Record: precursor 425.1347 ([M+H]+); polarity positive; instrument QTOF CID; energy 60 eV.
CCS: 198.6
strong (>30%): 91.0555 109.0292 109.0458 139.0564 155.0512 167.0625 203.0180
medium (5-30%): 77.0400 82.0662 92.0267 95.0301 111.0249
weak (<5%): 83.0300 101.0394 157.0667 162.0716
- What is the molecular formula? C20H22F2N2O4S
- Please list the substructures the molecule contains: amide, sulfonamide, benzene ring, piperidine, aryl fluoride
- Connectivity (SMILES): O=C(Nc1ccc(F)cc1)C1CCN(S(=O)(=O)c2ccc(OCCF)cc2)CC1
